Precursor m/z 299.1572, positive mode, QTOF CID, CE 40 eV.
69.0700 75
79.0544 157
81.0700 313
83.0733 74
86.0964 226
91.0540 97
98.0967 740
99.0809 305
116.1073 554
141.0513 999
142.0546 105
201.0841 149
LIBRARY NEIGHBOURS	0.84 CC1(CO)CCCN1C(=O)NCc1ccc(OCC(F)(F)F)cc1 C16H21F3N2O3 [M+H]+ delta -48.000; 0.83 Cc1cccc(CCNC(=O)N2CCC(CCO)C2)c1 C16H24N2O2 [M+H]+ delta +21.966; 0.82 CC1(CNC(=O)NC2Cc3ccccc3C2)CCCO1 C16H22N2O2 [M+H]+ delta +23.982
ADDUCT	[M+H]+
NEUTRAL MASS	298.1493
CANDIDATE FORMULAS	C10H18N8O3 (-0.9 ppm), C15H20F2N2O2 (+2.1 ppm), C13H25F2O3P (-3.4 ppm), C9H22N4O7 (+3.6 ppm), C11H27N2O3PS (+6.5 ppm); 25 CHNOPSFCl formulas within 10 ppm
FORMULA	C15H20F2N2O2
RDBE	6
SMILES	c1(C(F)F)ccc(CNC(=O)NC2CCOC2(C)C)cc1
